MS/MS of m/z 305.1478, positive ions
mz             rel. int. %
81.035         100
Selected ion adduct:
[M+H]+
Candidate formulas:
C14H19F3N2O2 (+2.2 ppm), C8H22ClFN6O3 (-6.8 ppm), C9H22F2N4O3S (+8.1 ppm); 30 CHNOPSFCl formulas within 10 ppm
Neutral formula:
C14H19F3N2O2
Please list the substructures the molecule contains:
urea, furan, trifluoromethyl
What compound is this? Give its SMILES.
N(Cc1ccco1)C(=O)NC1CCCCC1CC(F)(F)F
Which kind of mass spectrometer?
Bruker timsTOF Pro 2
Energy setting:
60 eV
Collision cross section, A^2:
163.8
